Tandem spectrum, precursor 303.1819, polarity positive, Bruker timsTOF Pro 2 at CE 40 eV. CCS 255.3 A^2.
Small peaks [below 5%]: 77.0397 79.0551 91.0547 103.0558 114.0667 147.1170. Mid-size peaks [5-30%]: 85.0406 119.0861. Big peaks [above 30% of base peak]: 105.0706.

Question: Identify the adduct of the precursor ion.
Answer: [M+H]+
Question: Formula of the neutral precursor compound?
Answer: C16H22N4O2
Question: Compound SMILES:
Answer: Cc1noc(CNC(=O)NCc2ccccc2CC(C)C)n1
